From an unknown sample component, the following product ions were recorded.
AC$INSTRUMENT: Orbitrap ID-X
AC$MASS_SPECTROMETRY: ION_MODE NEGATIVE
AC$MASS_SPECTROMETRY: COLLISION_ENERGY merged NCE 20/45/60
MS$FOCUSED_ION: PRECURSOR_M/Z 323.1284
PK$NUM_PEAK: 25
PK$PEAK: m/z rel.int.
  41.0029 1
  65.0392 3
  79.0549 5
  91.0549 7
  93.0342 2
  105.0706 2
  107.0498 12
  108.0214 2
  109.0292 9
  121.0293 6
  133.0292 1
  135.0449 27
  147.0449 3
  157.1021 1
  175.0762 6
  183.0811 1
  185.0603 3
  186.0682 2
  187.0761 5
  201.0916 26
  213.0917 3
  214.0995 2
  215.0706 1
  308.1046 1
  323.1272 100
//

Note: [M-H]- assumed; M = 323.1284 + 1.0073 = 324.1357 Da.
25 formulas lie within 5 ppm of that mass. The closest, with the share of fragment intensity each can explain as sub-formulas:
C15H21ClN4O2 +1.2 ppm, 99%
C20H20O4 -1.5 ppm, 100%
C14H21N4O3P +1.7 ppm, 99%
C11H22FN4O4P -1.8 ppm, 99%
C13H17FN6O3 +3.3 ppm, 99%
Tie-break: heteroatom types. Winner C20H20O4 (-1.5 ppm, RDBE 11); runner-up C15H21ClN4O2 needs more element kinds.
Formulas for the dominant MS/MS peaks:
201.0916 C13H13O2-, loss of C7H6O2
135.0449 C8H7O2-, loss of C12H12O2
109.0292 C6H5O2-, loss of C14H14O2
107.0498 C7H7O-, loss of C13H12O3
91.0549 C7H7-, loss of C13H12O4
Putative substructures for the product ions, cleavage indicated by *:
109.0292 *c1ccc(O)cc1O
Identify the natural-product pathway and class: Shikimates and Phenylpropanoids > Isoflavonoids
Organism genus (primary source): Glycyrrhiza
Everything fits Glabridin, C20H20O4, SMILES CC1(C)C=Cc2c(ccc3c2OCC(c2ccc(O)cc2O)C3)O1.
